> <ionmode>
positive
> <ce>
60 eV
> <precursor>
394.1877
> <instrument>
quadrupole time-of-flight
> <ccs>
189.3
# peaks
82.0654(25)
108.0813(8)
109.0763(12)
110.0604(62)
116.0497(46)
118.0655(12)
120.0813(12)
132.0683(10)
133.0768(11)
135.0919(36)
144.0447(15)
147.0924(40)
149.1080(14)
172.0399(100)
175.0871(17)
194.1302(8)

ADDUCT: [M+H]+
NEUTRAL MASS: 393.1801
PRECURSOR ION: C21H24N5O3+
FORMULA: C21H23N5O3
GROUPS: amide; lactam; phenol; benzene ring; pyridine; pyrazole
SMILES: Cc1c(C2C(CNC(=O)c3cccc4ccc(O)nc34)CC(=O)N2C)cnn1C
